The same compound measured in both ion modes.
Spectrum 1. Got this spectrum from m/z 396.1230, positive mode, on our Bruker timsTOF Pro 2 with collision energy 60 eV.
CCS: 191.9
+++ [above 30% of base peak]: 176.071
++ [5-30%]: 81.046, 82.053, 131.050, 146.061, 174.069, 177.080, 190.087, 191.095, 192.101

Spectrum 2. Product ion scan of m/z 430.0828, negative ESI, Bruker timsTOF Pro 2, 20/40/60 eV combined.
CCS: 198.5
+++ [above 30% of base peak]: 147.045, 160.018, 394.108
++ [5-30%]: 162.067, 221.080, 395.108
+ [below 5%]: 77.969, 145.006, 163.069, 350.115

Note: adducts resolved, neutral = 395.1157 from 396.1230 as [M+H]+, 395.1134 from 430.0828 as [M+Cl]-.
{"formula": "C17H21N3O6S", "fragments": "from the [M+Cl]- precursor, 394.108 C17H20N3O6S-; 221.080 C12H13O4-; 147.045 C9H7O2-", "smiles": "COc1cc2c(cc1OC)C(CC(=O)O)N(S(=O)(=O)c1ccnn1C)CC2"}
